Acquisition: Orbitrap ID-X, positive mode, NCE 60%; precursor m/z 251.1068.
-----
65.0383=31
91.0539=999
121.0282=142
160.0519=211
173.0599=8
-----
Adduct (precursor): [M+H]+. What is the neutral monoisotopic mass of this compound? 250.0994. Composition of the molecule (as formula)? C17H14O2. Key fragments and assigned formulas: 160.0519 C10H8O2+, 91.0539 C7H7+. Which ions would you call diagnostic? 91.0539 = benzyl/tropylium. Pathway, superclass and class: Polyketides / Chromanes. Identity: 2-(2-Phenylethyl)chromone. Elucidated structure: O=c1cc(CCc2ccccc2)oc2ccccc12. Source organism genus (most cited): Aquilaria.
